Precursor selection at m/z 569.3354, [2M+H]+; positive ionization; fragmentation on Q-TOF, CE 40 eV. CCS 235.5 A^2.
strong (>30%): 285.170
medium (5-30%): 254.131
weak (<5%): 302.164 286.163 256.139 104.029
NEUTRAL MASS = 284.1637
FORMULA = C16H20N4O
PRECURSOR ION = C32H41N8O2+
GROUPS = amide; tertiary amine; nitrile; pyridine; piperidine; pyrrolidine
SMILES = CN(C(=O)c1cnccc1C#N)C1CC2CCC(C1)N2C
